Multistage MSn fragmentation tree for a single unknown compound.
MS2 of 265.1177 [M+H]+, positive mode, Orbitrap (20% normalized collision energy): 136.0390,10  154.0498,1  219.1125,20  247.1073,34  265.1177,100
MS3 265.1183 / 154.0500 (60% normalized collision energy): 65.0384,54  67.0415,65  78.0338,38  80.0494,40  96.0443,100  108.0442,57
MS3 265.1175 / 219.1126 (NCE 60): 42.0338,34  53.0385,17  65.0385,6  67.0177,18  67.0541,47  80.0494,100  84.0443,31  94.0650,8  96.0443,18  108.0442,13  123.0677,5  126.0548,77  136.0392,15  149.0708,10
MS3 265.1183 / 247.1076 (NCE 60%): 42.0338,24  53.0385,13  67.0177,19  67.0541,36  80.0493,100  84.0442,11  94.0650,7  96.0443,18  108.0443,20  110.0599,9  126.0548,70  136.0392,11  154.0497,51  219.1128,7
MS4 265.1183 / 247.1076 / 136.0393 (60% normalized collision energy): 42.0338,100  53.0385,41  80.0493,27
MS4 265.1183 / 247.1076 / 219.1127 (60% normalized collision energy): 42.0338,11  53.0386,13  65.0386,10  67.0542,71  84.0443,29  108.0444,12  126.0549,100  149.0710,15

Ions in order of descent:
C13H17N2O4+, minus C6H9NO gives C7H8NO3+
C13H17N2O4+, minus CH2O2 gives C12H15N2O2+
C13H17N2O4+, minus H2O gives C13H15N2O3+, minus C6H9NO gives C7H6NO2+
C13H17N2O4+, minus H2O gives C13H15N2O3+, minus CO gives C12H15N2O2+
Formula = C13H16N2O4
Name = 1-(1-methyl-2-oxo-1,2-dihydropyridine-4-carbonyl)piperidine-3-carboxylic acid
Smiles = Cn1ccc(C(=O)N2CCCC(C(=O)O)C2)cc1=O
